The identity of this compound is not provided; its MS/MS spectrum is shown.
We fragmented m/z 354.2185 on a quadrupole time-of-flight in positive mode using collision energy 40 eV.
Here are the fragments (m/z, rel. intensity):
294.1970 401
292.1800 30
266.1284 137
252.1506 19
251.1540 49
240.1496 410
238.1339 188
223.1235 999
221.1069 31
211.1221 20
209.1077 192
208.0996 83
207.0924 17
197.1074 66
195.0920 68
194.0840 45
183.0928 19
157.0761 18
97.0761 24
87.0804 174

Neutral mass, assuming [M+H]+: 354.2185 - 1.0073 = 353.2112 Da.
10 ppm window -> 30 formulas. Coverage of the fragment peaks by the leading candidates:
C21H27N3O2 +2.5 ppm, 99%
C11H25F2N9O2 +3.7 ppm, 94%
C13H31N5O4S +4.4 ppm, 93%
C21H27N3O2 is favoured by the fragmentation data (+2.5 ppm; RDBE 10).
Product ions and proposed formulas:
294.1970 C19H24N3+, loss of C2H4O2
266.1284 C16H16N3O+, loss of C5H12O
240.1496 C15H18N3+, loss of C6H10O2
238.1339 C15H16N3+, loss of C6H12O2
223.1235 C15H15N2+, loss of C6H13NO2
209.1077 C14H13N2+, loss of C7H15NO2
87.0804 C5H11O+, loss of C16H17N3O
Taken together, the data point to CCCC(OC)C(=O)N1CCC(c2nccc(-c3ccccc3)n2)CC1 (C21H27N3O2).
